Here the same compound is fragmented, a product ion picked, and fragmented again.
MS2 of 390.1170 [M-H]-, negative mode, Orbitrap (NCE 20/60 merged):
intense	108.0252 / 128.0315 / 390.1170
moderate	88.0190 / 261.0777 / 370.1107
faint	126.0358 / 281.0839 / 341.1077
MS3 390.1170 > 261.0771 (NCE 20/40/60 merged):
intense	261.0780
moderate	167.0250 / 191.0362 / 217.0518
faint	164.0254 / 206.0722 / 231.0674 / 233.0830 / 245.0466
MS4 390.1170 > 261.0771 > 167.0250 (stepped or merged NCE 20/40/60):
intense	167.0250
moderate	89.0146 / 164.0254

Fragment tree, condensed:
C21H14F2N5O- -(C6H5F2N)-> C15H9N4O-
1. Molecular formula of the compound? C21H15F2N5O
2. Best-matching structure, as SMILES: Nc1ccc(F)c(C(=O)c2c[nH]c3ncc(-c4cnc(C5CC5)nc4)cc23)c1F
